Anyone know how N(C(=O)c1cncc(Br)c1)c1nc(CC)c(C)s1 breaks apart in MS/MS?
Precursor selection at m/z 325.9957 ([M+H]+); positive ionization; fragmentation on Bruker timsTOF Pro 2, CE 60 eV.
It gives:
75.011/3% "C5HN+"
76.019/12% "C5H2N+"
78.034/4% "C5H4N+"
79.043/12% "C5H5N+"
126.025/3% "C5H6N2S+"
128.934/9%
142.032/2%
154.021/7% "C6H6N2OS+"
155.945/100% "C5H3BrN+"
157.960/14% "C5H5BrN+"
169.044/22% "C7H9N2OS+"
183.940/9% "C6H3BrNO+"
